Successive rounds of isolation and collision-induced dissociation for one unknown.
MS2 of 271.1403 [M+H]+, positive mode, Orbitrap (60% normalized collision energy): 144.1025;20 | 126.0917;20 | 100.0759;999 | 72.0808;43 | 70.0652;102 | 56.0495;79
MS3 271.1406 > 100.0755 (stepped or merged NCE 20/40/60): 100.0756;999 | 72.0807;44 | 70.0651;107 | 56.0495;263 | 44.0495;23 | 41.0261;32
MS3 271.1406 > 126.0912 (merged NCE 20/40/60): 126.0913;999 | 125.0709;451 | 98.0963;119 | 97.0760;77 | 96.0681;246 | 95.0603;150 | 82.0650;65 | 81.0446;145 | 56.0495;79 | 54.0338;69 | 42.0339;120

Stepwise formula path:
C11H19N4O4+ -(C6H9N3O3)-> C5H10NO+
C11H19N4O4+ -(C4H7N3O3)-> C7H12NO+
Q: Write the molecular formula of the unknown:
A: C11H18N4O4
Q: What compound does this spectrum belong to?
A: Morinidazole (R enantiomer)
Q: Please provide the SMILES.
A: Cc1ncc([N+](=O)[O-])n1CC(O)CN1CCOCC1
